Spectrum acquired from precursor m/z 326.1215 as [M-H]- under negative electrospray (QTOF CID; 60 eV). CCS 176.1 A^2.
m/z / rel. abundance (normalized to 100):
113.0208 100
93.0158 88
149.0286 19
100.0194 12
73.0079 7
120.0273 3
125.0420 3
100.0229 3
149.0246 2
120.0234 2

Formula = C16H19F2NO4
Smiles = O=C(O)CCN(Cc1cccc(F)c1F)C(=O)C1CCCOC1
Name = 3-{N-[(2,3-difluorophenyl)methyl]-1-(oxan-3-yl)formamido}propanoic acid
